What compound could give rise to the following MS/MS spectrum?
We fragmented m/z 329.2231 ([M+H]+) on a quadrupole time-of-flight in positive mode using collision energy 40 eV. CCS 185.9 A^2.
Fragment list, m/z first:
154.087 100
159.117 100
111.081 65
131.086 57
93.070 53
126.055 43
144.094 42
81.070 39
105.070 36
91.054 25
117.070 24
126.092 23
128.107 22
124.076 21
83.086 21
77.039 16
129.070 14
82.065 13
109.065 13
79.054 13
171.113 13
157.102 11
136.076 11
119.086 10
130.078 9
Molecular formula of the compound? C20H28N2O2. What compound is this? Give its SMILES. Cc1cccc(C2CC2C(C)NC(=O)N2CCC3(CCOC3)C2)c1. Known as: N-{1-[2-(3-methylphenyl)cyclopropyl]ethyl}-2-oxa-7-azaspiro[4.4]nonane-7-carboxamide.
